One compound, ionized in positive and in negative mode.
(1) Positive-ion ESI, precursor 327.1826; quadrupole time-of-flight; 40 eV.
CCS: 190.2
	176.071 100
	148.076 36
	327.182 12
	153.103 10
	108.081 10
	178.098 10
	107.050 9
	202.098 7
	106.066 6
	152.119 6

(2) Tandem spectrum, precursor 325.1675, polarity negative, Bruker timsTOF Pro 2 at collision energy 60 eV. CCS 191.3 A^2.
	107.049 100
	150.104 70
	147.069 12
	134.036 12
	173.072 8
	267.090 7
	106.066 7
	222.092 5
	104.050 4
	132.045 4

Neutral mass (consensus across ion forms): 326.1753 from 327.1826 as [M+H]+, 326.1748 from 325.1675 as [M-H]-
Give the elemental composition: C18H22N4O2. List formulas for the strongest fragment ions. from the [M+H]+ precursor, 178.098 C9H12N3O+, 176.071 C10H10NO2+, 148.076 C9H10NO+, 108.081 C7H10N+, 106.066 C7H8N+. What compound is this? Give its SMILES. CC(=O)Nc1cc(C(=O)Nc2cnc(CC(C)C)nc2)ccc1C.
